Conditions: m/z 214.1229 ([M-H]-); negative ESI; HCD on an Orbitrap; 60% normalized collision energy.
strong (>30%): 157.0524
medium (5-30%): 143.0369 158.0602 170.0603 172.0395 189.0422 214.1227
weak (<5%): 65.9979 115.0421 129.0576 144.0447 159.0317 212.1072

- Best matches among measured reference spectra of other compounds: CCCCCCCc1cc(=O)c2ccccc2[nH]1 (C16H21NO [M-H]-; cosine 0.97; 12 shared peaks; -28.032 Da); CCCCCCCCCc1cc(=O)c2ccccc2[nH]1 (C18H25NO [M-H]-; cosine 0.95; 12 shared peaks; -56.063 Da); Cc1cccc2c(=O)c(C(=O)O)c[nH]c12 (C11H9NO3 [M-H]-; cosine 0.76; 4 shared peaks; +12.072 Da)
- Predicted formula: C14H17NO
- What's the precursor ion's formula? C14H16NO-
- Structure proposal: CCCCCc1cc(=O)c2ccccc2[nH]1
- Assigned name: 2-Pentyl-1H-quinolin-4-one
